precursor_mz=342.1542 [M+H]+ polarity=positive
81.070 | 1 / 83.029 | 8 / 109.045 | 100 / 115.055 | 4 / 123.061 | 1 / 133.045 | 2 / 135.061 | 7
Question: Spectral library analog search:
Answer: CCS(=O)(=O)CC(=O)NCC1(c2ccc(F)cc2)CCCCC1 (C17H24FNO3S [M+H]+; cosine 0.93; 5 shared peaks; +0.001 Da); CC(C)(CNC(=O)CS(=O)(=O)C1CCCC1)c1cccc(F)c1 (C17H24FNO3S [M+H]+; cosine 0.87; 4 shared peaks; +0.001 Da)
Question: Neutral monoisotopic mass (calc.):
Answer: 341.1461
Question: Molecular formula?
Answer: C17H24FNO3S
Question: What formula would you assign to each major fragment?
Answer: 135.061 C9H8F+; 115.055 C9H7+; 109.045 C7H6F+
Question: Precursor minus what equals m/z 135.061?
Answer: C8H17NO3S
Question: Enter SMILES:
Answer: CC(CS(C)(=O)=O)C(=O)NC(c1ccccc1F)C1CCCC1
Question: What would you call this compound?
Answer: N-[cyclopentyl(2-fluorophenyl)methyl]-3-methanesulfonyl-2-methylpropanamide
Question: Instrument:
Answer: Bruker timsTOF Pro 2
Question: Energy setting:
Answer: 60 eV
Question: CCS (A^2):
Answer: 179.7
